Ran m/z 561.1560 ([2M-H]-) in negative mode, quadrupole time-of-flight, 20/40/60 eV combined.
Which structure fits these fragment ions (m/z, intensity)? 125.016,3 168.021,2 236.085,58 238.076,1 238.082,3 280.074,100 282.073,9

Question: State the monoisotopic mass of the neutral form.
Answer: 281.0819
Question: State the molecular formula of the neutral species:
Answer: C14H16ClNO3
Question: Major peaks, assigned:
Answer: 280.074 C14H15ClNO3-; 236.085 C13H15ClNO-
Question: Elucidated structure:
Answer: C1CCC(C(=O)O)CN1C(=O)c1ccc(C)c(Cl)c1
